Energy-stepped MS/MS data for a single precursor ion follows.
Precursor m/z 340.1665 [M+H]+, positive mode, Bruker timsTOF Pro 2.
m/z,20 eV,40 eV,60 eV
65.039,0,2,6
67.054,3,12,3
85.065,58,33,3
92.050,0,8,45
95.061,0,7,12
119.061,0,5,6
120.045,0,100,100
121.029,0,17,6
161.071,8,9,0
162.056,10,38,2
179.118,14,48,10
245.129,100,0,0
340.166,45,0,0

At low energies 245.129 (C14H17N2O2+) dominates the spectrum; 120.045 (C7H6NO+) does so at high energies.
Composition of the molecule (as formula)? C19H21N3O3
Assigned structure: CC(=O)Nc1ccc(C(=O)N(CC2CCCO2)c2ccncc2)cc1
Q: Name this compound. 4-acetamido-N-[(oxolan-2-yl)methyl]-N-(pyridin-4-yl)benzamide
